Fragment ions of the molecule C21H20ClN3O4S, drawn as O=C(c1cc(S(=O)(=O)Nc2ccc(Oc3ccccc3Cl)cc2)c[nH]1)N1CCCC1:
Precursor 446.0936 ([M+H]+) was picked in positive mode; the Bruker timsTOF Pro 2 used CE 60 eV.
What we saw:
mz = 70.065 | i = 350
mz = 72.081 | i = 514
mz = 94.029 | i = 564
mz = 108.045 | i = 730
mz = 127.055 | i = 412
mz = 128.062 | i = 569
mz = 155.072 | i = 296
mz = 164.095 | i = 999
mz = 190.042 | i = 291
mz = 218.038 | i = 640
mz = 219.044 | i = 461
CCS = 201.6
